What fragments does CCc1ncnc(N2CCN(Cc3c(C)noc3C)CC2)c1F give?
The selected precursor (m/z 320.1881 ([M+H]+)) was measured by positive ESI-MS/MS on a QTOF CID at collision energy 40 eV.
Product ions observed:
68.0501 (37) C4H6N+, 110.0604 (100) C6H8NO+, 126.0593 (16) C6H7FN2+, 127.0665 (30) C6H8FN2+, 141.0816 (22), 142.0786 (14) C6H9FN3+, 154.0779 (35) C7H9FN3+, 155.0852 (28), 168.0935 (93) C8H11FN3+, 182.1082 (18) C9H13FN3+, 209.1202 (15) C10H14FN4+, 211.1356 (37) C10H16FN4+
